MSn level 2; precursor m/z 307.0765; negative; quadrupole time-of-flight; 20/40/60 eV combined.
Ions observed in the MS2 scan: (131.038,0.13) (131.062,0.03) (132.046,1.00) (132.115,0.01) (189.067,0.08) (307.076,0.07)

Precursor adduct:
[M-H]-
MolecularFormula:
C14H16N2O4S
Molecular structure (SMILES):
Cc1cc(C#N)ccc1OCC(=O)NC1CCS(=O)(=O)C1
